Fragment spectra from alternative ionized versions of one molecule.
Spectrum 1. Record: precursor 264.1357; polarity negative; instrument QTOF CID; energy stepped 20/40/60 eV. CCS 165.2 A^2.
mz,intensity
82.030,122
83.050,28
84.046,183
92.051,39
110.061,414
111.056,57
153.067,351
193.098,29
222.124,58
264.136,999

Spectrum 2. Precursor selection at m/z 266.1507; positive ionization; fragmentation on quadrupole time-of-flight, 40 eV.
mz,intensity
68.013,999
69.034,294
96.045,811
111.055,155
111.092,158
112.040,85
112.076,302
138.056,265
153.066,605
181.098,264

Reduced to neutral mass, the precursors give 265.1430 from 264.1357 as [M-H]-; 265.1434 from 266.1507 as [M+H]+.
formula: C13H19N3O3
fragments: from the [M+H]+ precursor, 153.066 C7H9N2O2+, 112.076 C6H10NO+, 96.045 C5H6NO+, 69.034 C4H5O+, 68.013 C3H2NO+
smiles: CCc1noc(C)c1C(=O)NCCNC(=O)C1CC1
